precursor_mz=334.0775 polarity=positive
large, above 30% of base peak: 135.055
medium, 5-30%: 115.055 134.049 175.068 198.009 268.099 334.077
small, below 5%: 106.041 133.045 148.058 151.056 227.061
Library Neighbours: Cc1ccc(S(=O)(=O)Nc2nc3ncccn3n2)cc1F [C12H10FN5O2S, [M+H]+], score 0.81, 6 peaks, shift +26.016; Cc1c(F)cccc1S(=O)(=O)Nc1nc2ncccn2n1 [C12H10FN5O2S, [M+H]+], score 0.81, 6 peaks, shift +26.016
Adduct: [M+H]+
Candidate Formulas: C22H8FN3 (0.0 ppm), C8H18Cl2FN7S (-1.0 ppm), C14H12FN5O2S (+2.0 ppm), C10H17F2NO7S (+2.5 ppm), C10H21Cl2N3O3S (+6.5 ppm); 79 CHNOPSFCl formulas within 10 ppm
Formula: C14H12FN5O2S
Groups: sulfonamide, benzene ring, pyrimidine, aryl fluoride
Smiles: O=S(=O)(Nc1nc2ncccn2n1)c1ccc(C2CC2)cc1F
Instrument: Bruker timsTOF Pro 2
Collision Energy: 40 eV
Ccs: 173.7
